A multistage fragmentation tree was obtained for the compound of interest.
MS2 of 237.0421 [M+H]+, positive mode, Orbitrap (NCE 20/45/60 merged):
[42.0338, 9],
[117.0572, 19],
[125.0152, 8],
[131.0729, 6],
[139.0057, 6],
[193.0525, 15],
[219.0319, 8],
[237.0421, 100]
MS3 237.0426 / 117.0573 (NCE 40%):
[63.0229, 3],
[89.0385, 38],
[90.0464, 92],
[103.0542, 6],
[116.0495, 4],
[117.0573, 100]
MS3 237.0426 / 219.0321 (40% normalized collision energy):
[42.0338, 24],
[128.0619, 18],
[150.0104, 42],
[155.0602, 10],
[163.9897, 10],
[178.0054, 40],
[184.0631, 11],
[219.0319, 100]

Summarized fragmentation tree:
C11H10ClN2O2+, minus H2O gives C11H8ClN2O+
Assigned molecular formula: C11H9ClN2O2
SMILES: Cc1nn(-c2ccc(Cl)cc2)cc1C(=O)O
Compound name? 1-(4-chlorophenyl)-3-methyl-1H-pyrazole-4-carboxylic acid
